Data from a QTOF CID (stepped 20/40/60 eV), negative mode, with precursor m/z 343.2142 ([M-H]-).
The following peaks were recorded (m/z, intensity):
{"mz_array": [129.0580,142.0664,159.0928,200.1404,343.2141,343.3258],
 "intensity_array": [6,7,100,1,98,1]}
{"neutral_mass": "344.2212", "candidate_formulas": "C19H28N4O2 (+0.7 ppm), C14H31F3N4S (-2.0 ppm), C17H27F3N4 (+7.8 ppm); 23 CHNOPSFCl formulas within 10 ppm", "formula": "C19H28N4O2", "precursor_ion": "C19H27N4O2-", "smiles": "CC(C)(CNC(=O)NCCc1c[nH]c2ccccc12)N1CCOCC1"}
